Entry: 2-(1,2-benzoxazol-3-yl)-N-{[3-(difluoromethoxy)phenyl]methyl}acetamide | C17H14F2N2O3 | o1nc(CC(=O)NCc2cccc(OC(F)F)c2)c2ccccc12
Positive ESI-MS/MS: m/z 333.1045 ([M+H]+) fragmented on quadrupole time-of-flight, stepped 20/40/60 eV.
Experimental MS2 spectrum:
big peaks [>30%]: [109.0456 157.0470]
mid-size peaks [5-30%]: [77.0390 83.0295 107.0499 247.0868 265.0979 313.0989]
